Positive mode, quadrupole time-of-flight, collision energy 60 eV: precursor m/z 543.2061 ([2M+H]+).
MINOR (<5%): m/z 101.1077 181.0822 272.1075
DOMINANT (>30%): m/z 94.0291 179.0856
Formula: C11H17N3O3S
Smiles: C1CN(C(=O)c2cc[nH]c2)CCN(S(C)(=O)=O)C1
